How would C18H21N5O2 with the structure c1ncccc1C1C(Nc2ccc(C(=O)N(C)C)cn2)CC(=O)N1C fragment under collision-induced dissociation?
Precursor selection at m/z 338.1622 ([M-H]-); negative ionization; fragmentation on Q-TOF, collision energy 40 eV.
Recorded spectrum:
up to 5%: 120.0332. 5 to 30%: 148.0551 148.0499. over 30%: 164.0834.
